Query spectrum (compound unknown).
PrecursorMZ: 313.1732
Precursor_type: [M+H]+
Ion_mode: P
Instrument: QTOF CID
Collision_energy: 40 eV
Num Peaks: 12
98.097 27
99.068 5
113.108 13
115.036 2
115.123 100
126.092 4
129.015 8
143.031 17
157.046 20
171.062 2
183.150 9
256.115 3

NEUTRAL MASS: 312.1649
PRECURSOR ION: C16H23F2N2O2+
FRAGMENTS: 157.046 C8H7F2O+, 143.031 C7H5F2O+, 115.123 C6H15N2+, 113.108 C6H13N2+, 98.097 C6H12N+
FORMULA: C16H22F2N2O2
RDBE: 6
GROUPS: amide, secondary amine, benzene ring, piperazine, aryl fluoride
SMILES: CC1CN(C(=O)CCCOc2ccc(F)cc2F)CC(C)N1
